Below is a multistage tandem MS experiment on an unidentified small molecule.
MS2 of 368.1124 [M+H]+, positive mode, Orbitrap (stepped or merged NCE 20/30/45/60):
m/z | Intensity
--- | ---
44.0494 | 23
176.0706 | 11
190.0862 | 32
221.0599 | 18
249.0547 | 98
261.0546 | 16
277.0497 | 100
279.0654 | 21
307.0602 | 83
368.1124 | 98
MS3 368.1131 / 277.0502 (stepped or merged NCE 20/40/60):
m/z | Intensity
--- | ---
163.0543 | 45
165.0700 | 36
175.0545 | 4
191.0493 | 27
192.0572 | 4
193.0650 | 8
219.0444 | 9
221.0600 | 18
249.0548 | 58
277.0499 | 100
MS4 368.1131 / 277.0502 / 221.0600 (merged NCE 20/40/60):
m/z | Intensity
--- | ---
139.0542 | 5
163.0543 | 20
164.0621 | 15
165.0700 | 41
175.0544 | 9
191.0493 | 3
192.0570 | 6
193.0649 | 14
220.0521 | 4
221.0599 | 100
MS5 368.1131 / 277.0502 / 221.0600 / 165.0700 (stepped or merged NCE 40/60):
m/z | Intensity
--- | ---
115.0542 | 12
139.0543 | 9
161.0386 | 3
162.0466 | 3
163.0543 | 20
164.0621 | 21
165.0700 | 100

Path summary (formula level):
C20H18NO6+, minus C3H9NO2 gives C17H9O4+, minus C2O2 gives C15H9O2+, minus C2O2 gives C13H9+
Formula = C20H17NO6
Class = Alkaloids and derivatives / Phthalide isoquinolines
Name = bicuculline
Smiles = CN1CCc2cc3c(cc2C1C1OC(=O)c2c1ccc1c2OCO1)OCO3
Main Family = Papaveraceae
